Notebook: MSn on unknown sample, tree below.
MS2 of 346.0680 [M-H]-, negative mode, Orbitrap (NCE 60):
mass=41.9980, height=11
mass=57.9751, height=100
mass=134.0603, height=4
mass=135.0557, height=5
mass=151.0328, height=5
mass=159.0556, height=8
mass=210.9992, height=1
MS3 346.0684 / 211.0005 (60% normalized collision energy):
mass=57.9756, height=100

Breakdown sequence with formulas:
C16H16N3O2S2-, minus C8H9NO gives C8H7N2OS2-
Neutral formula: C16H17N3O2S2. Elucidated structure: Cc1ccccc1C(=O)NC(=S)Nc1sc(C)c(C)c1C(N)=O.
